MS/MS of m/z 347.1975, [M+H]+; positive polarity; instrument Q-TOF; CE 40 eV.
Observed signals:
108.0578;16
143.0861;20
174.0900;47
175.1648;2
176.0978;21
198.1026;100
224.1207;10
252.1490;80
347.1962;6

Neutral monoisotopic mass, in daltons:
346.1906
Write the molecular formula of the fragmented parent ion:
C20H23N6+
Write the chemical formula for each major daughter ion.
252.1490 C16H18N3+, 198.1026 C12H12N3+, 174.0900 C9H10N4+
What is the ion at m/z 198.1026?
C12H12N3+
From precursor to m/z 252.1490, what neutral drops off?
C4H5N3
What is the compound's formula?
C20H22N6
What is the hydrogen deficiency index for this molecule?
13
List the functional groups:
benzene ring, piperidine, pyrimidine
Annotated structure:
c1ccc(Cc2nccc(N3CCC(Nc4cccnn4)CC3)n2)cc1
